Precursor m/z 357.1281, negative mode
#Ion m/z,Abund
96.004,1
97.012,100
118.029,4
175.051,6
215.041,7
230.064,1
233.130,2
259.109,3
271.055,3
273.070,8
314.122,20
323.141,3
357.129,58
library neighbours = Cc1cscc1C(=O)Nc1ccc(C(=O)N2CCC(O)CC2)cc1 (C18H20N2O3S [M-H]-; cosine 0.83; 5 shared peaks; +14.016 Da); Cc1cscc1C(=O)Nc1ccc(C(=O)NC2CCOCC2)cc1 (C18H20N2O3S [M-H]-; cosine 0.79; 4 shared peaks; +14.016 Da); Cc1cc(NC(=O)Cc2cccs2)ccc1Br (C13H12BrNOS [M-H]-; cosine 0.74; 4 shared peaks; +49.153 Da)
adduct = [M-H]-
neutral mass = 358.1351
candidate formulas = C19H22N2O3S (+0.7 ppm), C15H26F3O2PS (+2.9 ppm), C14H23ClN6OS (+3.1 ppm), C10H21F2N6O4P (+6.6 ppm), C15H28ClFO4S (-7.6 ppm); 90 CHNOPSFCl formulas within 10 ppm
formula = C19H22N2O3S
fragments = 314.122 C18H20NO2S-, 273.070 C14H13N2O2S-, 97.012 C5H5S-
smiles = Cc1cc(C(=O)Nc2ccc(C(=O)N(C)C3CCOCC3)cc2)cs1
name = 5-methyl-N-{4-[methyl(oxan-4-yl)carbamoyl]phenyl}thiophene-3-carboxamide
instrument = Bruker timsTOF Pro 2
collision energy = 40 eV
ccs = 198.5
